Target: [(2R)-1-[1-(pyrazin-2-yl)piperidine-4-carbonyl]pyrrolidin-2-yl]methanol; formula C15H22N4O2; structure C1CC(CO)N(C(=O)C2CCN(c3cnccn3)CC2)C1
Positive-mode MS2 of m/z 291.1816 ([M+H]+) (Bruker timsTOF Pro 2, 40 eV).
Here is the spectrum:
79.0299;2.8% [C4H3N2+] | 81.0454;2.1% [C4H5N2+] | 84.0814;6.8% [C5H10N+] | 95.0497;2.1% [C6H7O+] | 96.0560;3.2% [C4H6N3+] | 102.0920;11.7% [C5H12NO+] | 108.0563;100.0% [C5H6N3+] | 134.0723;30.7% [C7H8N3+] | 146.0726;4.4% [C8H8N3+] | 147.0794;2.7% [C10H11O+] | 160.0876;6.6% [C9H10N3+] | 162.1033;64.5% [C9H12N3+] | 172.0881;12.0% [C10H10N3+] | 190.0987;40.2% [C10H12N3O+] | 196.1338;4.4% [C11H18NO2+]
CCS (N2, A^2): 166.7
